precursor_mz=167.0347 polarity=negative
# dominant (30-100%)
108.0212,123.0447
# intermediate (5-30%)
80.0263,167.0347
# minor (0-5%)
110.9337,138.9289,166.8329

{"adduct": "[M-H]-", "candidate_formulas": "C6H10F2OS (-0.4 ppm), C8H8O4 (-1.7 ppm)", "formula": "C8H8O4", "fragments": "123.0447 C7H7O2-; 108.0212 C6H4O2-; 80.0263 C5H4O-", "neutral_losses": "CO2 (carbon dioxide) to 123.0447", "smiles": "COc1cccc(O)c1C(=O)O", "name": "2-Hydroxy-6-methoxybenzoic acid", "instrument": "Orbitrap ID-X", "collision_energy": "merged NCE 15/20/60"}
